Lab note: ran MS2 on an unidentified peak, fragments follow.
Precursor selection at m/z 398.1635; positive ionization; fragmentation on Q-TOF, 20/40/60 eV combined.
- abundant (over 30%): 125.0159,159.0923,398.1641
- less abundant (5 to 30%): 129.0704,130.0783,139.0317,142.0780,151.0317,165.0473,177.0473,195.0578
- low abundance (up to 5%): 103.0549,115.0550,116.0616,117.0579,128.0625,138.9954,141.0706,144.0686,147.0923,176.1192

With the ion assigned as [M+H]+, the free molecule has mass 398.1635 - 1.0073 = 397.1562.
Accurate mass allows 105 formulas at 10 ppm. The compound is C22H24ClN3O2 (+1.3 ppm, 12 rings plus double bonds).
Assigned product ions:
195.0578 C11H12ClO+, loss of C11H13N3O
165.0473 C10H10Cl+, loss of C12H15N3O2
159.0923 C10H11N2+, loss of C12H14ClNO2
151.0317 C9H8Cl+, loss of C13H17N3O2
125.0159 C7H6Cl+, loss of C15H19N3O2; chlorobenzyl
Pretty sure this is Cc1ccc2c(c1)nc(CNC(=O)C1(c3ccccc3Cl)CCOCC1)n2C - formula checks out as C22H24ClN3O2.
